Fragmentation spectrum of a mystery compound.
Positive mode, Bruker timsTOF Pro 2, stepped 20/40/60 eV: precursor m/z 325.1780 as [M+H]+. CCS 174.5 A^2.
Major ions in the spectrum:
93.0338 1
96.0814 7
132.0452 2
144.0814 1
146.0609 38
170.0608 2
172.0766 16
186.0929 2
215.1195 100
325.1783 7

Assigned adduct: [M+H]+. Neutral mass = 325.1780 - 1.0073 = 324.1707 Da.
Against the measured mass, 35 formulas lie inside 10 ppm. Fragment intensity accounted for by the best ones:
C14H21FN6O2 -0.9 ppm, 100%
C9H22ClFN10 +1.8 ppm, 100%
C15H25N4O2P -2.4 ppm, 99%
C17H20N6O +2.7 ppm, 100%
C14H24N6OS -7.7 ppm, 99%
Candidate C17H20N6O preferred (+2.7 ppm, RDBE 11); candidates such as C14H21FN6O2 achieve the same coverage only with more heteroatom kinds.
Here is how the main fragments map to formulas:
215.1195 C13H15N2O+, loss of C4H6N4
172.0766 C11H10NO+, loss of C6H11N5
146.0609 C9H8NO+, loss of C8H13N5
96.0814 C6H10N+, loss of C11H11N5O
Which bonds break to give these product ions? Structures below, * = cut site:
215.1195 *CN1CCCC(c2nc3ccccc3o2)C1
96.0814 *CN1CCCC(*)C1
We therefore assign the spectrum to c1ccc2oc(C3CCCN(Cc4nnnn4C4CC4)C3)nc2c1, a compound of formula C17H20N6O.
